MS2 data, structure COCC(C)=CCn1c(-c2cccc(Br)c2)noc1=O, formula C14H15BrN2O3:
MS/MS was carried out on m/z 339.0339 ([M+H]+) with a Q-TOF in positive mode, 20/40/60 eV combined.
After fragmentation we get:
99.082 / 999; 236.007 / 653; 183.094 / 444; 184.099 / 253; 169.075 / 208; 307.005 / 204; 265.016 / 160; 208.970 / 110
